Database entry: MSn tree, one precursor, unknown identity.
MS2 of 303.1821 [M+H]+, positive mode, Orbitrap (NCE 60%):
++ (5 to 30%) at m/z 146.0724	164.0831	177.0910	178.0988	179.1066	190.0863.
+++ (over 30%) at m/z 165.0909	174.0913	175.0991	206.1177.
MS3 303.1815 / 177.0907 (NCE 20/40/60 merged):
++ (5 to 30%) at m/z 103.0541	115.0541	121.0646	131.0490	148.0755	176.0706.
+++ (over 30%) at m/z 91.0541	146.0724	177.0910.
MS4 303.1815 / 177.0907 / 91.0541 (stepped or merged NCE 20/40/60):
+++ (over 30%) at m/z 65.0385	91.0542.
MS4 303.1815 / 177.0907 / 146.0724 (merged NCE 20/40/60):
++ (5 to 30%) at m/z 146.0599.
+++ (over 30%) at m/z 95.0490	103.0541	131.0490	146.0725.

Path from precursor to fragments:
C16H23N4O2+, minus C5H10N4 gives C11H13O2+, minus C4H6O2 gives C7H7+
C16H23N4O2+, minus C5H10N4 gives C11H13O2+, minus CH3O gives C10H10O+
Question: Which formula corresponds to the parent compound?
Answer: C16H22N4O2
Question: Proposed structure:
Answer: COc1cc2c(cc1OC)CN(Cc1nnc(C)n1C)CC2
